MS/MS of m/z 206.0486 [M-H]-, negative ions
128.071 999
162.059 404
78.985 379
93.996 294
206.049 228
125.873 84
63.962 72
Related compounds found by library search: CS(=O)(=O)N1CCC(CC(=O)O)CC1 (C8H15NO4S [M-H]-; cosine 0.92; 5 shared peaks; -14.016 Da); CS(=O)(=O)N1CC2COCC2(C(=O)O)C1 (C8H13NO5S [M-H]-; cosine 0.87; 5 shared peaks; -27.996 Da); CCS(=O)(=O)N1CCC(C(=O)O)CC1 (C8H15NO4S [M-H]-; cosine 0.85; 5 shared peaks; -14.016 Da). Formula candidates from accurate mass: C8H6FN5O (+1.2 ppm), C10H10ClN3 (-2.2 ppm), C7H13NO4S (-3.2 ppm), C8H14FNS2 (+3.4 ppm), C5H7F2N5O2 (-4.4 ppm). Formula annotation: C7H13NO4S. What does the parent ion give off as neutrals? CO2 (carbon dioxide) to 162.059. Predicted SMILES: CS(=O)(=O)N1CCC(C(=O)O)CC1. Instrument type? Orbitrap ID-X. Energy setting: NCE 30.
